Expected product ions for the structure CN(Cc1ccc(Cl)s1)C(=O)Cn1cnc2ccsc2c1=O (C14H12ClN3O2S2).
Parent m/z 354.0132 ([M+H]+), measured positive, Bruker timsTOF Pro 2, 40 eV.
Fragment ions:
94.065 ... 10.3
130.972 ... 100.0 = C5H4ClS+
137.018 ... 2.1
138.037 ... 7.1 = C7H8NS+
153.012 ... 16.3 = C6H5N2OS+
165.012 ... 3.3 = C7H5N2OS+
